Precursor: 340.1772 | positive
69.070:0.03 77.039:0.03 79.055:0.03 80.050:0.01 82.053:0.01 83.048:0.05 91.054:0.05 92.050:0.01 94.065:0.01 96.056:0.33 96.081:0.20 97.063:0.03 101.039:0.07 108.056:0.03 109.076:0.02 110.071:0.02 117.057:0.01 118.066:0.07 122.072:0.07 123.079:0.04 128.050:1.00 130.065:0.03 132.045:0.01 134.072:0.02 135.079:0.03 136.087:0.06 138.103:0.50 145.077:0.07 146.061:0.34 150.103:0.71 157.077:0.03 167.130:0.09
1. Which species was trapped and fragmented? [M+H]+
2. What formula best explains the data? C18H21N5O2
3. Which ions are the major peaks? 167.130 C8H15N4+; 150.103 C8H12N3+; 146.061 C9H8NO+; 138.103 C7H12N3+; 128.050 C9H6N+; 122.072 C6H8N3+; 118.066 C8H8N+; 96.056 C4H6N3+
4. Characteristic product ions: 91.054 = benzyl/tropylium
5. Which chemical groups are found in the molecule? amide, lactam, benzene ring
6. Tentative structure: O=C1CC(C(=O)NCc2nnc3n2CCCCC3)c2ccccc2N1
7. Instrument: Bruker timsTOF Pro 2
8. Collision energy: 60 eV
9. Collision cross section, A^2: 177.1
